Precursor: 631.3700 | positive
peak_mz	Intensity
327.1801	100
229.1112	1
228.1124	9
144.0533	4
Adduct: [2M+Na]+
Neutral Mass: 304.1899
Formula: C16H24N4O2
Smiles: Cc1cc(CC(=O)NC2(C(=O)NCC3CC3)CCCC2)n[nH]1
Instrument: Bruker timsTOF Pro 2
Collision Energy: 60 eV
Ccs: 249.0
